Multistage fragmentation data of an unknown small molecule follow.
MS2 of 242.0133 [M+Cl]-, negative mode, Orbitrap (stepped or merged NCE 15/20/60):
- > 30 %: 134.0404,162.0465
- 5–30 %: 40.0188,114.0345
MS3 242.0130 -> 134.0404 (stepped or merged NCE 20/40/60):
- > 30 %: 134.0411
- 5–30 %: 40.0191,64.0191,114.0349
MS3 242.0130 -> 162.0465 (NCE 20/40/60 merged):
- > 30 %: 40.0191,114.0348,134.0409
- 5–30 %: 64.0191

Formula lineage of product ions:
C9H6ClFN3O2- -(CHClO2)-> C8H5FN3-
{"formula": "C9H6FN3O2", "smiles": "O=C(O)c1cn(-c2ccc(F)cc2)nn1"}
